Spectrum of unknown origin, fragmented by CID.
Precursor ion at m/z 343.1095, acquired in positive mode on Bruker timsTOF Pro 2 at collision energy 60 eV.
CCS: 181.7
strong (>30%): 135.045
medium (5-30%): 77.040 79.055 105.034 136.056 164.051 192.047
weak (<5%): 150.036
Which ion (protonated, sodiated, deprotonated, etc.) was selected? [M+H]+. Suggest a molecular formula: C18H15FN2O4. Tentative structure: C1Oc2ccc(CNC(=O)c3cc4c(cc3F)NC(=O)CC4)cc2O1. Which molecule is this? N-[(1,3-dioxaindan-5-yl)methyl]-7-fluoro-2-oxo-1,2,3,4-tetrahydroquinoline-6-carboxamide.
